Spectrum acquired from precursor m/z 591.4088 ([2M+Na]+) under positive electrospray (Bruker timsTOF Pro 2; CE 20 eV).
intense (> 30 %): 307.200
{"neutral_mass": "284.2100", "formula": "C15H28N2O3"}
